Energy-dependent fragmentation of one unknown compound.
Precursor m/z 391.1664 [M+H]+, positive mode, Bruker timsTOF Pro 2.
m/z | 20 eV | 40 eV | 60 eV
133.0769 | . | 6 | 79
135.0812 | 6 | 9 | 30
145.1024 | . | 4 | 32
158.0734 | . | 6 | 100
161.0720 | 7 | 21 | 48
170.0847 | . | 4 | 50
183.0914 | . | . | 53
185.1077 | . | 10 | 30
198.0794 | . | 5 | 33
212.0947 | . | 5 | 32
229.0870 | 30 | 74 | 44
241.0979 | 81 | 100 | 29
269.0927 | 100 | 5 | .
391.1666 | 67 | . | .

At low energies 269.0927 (C15H13N2O3+) dominates the spectrum; 158.0734 (C11H10O+) does so at high energies.
Formula	C23H22N2O4
Smiles	c1(C)cc(C)ccc1OCc1ccc(C(=O)N2CC(=O)N(C)c3ccccc32)o1
